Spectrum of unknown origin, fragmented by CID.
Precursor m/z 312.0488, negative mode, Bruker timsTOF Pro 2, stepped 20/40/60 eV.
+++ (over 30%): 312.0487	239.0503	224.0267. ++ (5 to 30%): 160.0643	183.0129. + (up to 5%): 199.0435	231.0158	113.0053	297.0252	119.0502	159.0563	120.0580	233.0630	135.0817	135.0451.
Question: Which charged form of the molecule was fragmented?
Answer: [M-H]-
Question: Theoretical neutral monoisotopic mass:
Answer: 313.0555
Question: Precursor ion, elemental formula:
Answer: C12H14N3O3S2-
Question: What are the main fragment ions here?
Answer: 199.0435 C9H11O3S-, 183.0129 C8H7O3S-
Question: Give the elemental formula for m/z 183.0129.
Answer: C8H7O3S-
Question: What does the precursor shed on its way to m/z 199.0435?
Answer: C3H3N3S
Question: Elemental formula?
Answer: C12H15N3O3S2
Question: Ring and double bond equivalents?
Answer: 7
Question: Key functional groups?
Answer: methoxy, aniline nitrogen, sulfonamide, benzene ring
Question: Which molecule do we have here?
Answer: 4-methoxy-2,5-dimethyl-N-(5-methyl-1,3,4-thiadiazol-2-yl)benzene-1-sulfonamide
Question: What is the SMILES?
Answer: COc1cc(C)c(S(=O)(=O)Nc2nnc(C)s2)cc1C
